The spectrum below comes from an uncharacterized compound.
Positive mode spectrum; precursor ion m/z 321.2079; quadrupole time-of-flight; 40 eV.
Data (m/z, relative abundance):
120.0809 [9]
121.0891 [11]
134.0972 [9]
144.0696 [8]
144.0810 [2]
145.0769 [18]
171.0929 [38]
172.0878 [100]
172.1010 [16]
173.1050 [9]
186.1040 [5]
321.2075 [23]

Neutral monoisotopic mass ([M+H]+): 321.2079 - 1.0073 = 320.2006 Da
Got 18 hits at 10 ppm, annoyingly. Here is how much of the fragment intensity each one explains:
C20H24N4 +1.6 ppm, 96%
C17H25FN4O -1.9 ppm, 96%
C10H22F2N10 +2.9 ppm, 44%
C19H29ClN2 -4.1 ppm, 34%
C17H28N4S -8.9 ppm, 96%
Parsimony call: C20H24N4 (+1.6 ppm, RDBE 11) beats C17H28N4S, which covers the fragments equally but needs more heteroatom kinds.
Fragment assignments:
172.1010 C11H12N2+, loss of C9H13N2
172.0878 C10H10N3+, loss of C10H15N
171.0929 C11H11N2+, loss of C9H14N2
145.0769 C9H9N2+, loss of C11H16N2
134.0972 C9H12N+, loss of C11H13N3
121.0891 C8H11N+, loss of C12H14N3
120.0809 C8H10N+, loss of C12H15N3
The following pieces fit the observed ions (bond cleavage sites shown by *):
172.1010 *C(C)c1ccc(-n2ccnc2)cc1
172.0878 *NC(*)c1ccc(-n2ccnc2)cc1
171.0929 *C(C)c1ccc(-n2ccnc2)cc1
145.0769 *c1ccc(-n2ccnc2)cc1
Final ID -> CC(NCc1cccc(N(C)C)c1)c1ccc(-n2ccnc2)cc1 | C20H24N4
A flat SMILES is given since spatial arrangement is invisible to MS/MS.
